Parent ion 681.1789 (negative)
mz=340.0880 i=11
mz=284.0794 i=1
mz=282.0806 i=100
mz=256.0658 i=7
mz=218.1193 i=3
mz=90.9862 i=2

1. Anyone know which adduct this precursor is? [2M-H]-
2. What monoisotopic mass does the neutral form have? 341.0933
3. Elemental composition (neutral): C15H19NO6S
4. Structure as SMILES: CC1CN(C(=O)c2cccc(OCC(=O)O)c2)CCS(=O)(=O)C1
5. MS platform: Bruker timsTOF Pro 2
6. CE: 60 eV
7. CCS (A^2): 238.8
